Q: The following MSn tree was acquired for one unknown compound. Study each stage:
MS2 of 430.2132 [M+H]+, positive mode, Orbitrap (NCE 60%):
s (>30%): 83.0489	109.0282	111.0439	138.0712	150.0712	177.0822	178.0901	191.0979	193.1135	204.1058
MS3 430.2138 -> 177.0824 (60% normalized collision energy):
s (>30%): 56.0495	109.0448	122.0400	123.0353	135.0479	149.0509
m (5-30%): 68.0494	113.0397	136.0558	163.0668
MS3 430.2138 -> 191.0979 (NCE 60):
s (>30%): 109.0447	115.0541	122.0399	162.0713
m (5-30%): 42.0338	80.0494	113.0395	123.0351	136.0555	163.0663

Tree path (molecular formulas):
C23H29FN3O4+ -(C13H19NO4)-> C10H10FN2+
C23H29FN3O4+ -(C12H17NO4)-> C11H12FN2+
Formula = C23H28FN3O4
Smiles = O=C(COc1coc(CN2CCN(c3ccccc3F)CC2)cc1=O)NC1CCCC1
